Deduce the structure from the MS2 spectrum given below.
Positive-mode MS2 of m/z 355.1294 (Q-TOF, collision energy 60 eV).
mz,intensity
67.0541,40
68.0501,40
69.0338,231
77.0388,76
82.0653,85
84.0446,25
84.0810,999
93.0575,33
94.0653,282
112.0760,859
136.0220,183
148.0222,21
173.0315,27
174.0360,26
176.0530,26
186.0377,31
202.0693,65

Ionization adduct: [M+H]+. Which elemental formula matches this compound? C17H20F2N2O2S. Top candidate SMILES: O=C(Nc1ccccc1SC(F)F)C1CCN(C(=O)C2CC2)CC1. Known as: 1-cyclopropanecarbonyl-N-{2-[(difluoromethyl)sulfanyl]phenyl}piperidine-4-carboxamide.
